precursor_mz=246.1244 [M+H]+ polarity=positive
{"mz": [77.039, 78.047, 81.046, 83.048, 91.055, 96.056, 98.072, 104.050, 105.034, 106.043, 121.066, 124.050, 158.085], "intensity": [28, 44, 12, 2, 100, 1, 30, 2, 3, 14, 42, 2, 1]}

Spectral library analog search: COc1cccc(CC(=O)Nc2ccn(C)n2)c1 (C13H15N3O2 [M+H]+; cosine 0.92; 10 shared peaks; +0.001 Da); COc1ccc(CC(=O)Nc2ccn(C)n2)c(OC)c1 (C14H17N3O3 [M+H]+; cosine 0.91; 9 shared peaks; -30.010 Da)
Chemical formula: C13H15N3O2
Calculated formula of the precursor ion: C13H16N3O2+
Are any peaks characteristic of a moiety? 91.055 = benzyl/tropylium; 77.039 = phenyl
Assigned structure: COc1cccc(CC(=O)Nc2cc(C)n[nH]2)c1
Which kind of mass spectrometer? Bruker timsTOF Pro 2
Which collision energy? 60 eV
Collision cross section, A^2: 159.9
